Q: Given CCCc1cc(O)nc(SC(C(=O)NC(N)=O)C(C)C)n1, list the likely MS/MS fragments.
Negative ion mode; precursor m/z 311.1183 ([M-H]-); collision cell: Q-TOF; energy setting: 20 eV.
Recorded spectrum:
strong (>30%): 152.083 251.086 [C12H15N2O2S-] 268.113 [C12H18N3O2S-]
weak (<5%): 115.022 [C5H7OS-] 169.044 [C7H9N2OS-] 225.107 [C11H17N2OS-]
Ion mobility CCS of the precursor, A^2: 175.2
